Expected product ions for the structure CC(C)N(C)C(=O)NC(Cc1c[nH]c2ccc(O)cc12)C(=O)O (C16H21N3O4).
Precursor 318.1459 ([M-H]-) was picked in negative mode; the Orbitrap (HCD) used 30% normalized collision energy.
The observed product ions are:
41.9981 51 CNO-
67.0297 75
100.0035 999 C3H2NO3-
146.0606 112 C9H8NO-
158.0606 499 C10H8NO-
201.0663 40 C11H9N2O2-
201.1140 48
202.0502 545 C11H8NO3-
245.0561 331 C12H9N2O4-
